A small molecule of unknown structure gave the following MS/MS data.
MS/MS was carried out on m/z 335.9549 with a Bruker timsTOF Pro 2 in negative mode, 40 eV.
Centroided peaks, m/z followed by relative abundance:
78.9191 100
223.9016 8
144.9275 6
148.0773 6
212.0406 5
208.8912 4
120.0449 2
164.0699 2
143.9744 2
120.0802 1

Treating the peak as [M-H]- leaves a neutral of 335.9549 + 1.0073 = 336.9622 Da.
Elemental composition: C10H12BrNO5S, +0.7 ppm, RDBE 5.
Diagnostic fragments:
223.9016 C4H3BrNO3S-, loss of C6H8O2
212.0406 C9H10NO3S-, loss of CHBrO2
208.8912 C4H2BrO3S-, loss of C6H9NO2
144.9275 C4H2BrO-, loss of C6H9NO4S
78.9191 Br-, loss of C10H11NO5S; bromide
Substructure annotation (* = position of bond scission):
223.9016 *N(*)S(=O)(=O)c1ccc(Br)o1
212.0406 *c1ccc(S(=O)(=O)N2CCC(*)CC2)o1
208.8912 *S(=O)(=O)c1ccc(Br)o1
144.9275 *c1ccc(Br)o1
The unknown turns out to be 1-[(5-bromofuran-2-yl)sulfonyl]piperidine-4-carboxylic acid; its formula is C10H12BrNO5S and its SMILES is O=C(O)C1CCN(S(=O)(=O)c2ccc(Br)o2)CC1.
